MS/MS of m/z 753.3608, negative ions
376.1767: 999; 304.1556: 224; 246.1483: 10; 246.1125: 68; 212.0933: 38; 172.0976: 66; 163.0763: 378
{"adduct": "[2M-H]-", "formula": "C20H27NO6", "fragments": "376.1767 C20H26NO6-; 304.1556 C17H22NO4-; 246.1125 C14H16NO3-; 172.0976 C8H14NO3-; 163.0763 C10H11O2-", "rdbe": "8", "groups": "carboxylic acid, amide, benzene ring", "smiles": "CC1(C)Cc2cccc(OCC(=O)N(CCC(=O)O)C3CCOCC3)c2O1", "instrument": "Bruker timsTOF Pro 2", "collision_energy": "40 eV", "ccs": "273.4"}
